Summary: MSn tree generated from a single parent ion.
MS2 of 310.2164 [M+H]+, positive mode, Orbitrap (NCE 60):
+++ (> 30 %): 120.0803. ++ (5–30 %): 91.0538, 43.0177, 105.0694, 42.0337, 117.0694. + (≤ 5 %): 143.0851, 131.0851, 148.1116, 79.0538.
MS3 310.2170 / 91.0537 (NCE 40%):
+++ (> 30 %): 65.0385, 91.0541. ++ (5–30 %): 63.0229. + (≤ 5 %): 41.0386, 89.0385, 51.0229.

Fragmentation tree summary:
C21H28NO+, minus C14H21NO gives C7H7+
{"formula": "C21H27NO", "smiles": "CC1C(c2ccccc2)N(C)C(c2ccccc2)C(C)C1(C)O"}
